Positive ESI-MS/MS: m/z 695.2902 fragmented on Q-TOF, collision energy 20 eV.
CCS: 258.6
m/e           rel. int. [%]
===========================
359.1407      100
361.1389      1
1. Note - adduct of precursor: [2M+Na]+
2. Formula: C17H24N2O3S
